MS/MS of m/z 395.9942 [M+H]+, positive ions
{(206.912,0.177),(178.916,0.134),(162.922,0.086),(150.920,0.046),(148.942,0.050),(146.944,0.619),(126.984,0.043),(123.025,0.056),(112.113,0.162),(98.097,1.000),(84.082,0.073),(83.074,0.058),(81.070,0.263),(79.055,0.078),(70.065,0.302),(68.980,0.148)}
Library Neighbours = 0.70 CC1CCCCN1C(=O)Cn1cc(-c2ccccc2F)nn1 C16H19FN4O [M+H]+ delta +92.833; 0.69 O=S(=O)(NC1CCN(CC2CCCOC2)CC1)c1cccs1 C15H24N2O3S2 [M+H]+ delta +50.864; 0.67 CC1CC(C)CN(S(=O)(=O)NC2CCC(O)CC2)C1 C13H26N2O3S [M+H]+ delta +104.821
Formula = C13H18BrNO4S2
Smiles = COC(=O)c1cc(Br)c(S(=O)(=O)N(CC(C)C)C2CC2)s1
Name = methyl 4-bromo-5-[cyclopropyl(2-methylpropyl)sulfamoyl]thiophene-2-carboxylate
Instrument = Bruker timsTOF Pro 2
Collision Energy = 60 eV
Ccs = 192.3
